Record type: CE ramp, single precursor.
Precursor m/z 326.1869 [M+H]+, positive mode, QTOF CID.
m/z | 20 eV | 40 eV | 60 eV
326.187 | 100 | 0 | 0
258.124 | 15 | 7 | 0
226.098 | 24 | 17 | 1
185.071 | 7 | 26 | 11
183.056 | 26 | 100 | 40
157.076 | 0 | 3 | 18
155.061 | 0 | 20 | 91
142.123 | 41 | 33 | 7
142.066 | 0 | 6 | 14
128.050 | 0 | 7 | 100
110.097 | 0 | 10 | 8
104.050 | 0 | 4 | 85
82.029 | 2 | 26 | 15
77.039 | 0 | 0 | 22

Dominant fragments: 258.124 C14H16N3O2+, 226.098 C13H12N3O+, 185.071 C11H9N2O+, 183.056 C11H7N2O+, 157.076 C10H9N2+, 155.061 C10H7N2+, 142.123 C8H16NO+, 104.050 C7H6N+. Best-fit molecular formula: C19H23N3O2. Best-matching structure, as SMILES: COCCN(C(=O)c1cnc(-c2ccccc2)nc1)C1CCCC1.
